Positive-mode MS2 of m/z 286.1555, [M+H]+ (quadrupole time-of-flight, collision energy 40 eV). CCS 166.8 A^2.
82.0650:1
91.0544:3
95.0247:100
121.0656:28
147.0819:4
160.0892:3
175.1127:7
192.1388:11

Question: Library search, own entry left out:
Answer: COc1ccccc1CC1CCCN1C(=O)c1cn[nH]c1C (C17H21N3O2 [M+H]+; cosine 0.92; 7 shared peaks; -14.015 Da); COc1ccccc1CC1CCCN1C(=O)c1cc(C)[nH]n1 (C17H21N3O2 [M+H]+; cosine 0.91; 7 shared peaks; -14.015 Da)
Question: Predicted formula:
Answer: C16H19N3O2
Question: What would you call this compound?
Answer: 3-{3-[(4-methoxyphenyl)methyl]pyrrolidine-1-carbonyl}-1H-pyrazole
Question: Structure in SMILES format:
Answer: COc1ccc(CC2CCN(C(=O)c3cc[nH]n3)C2)cc1
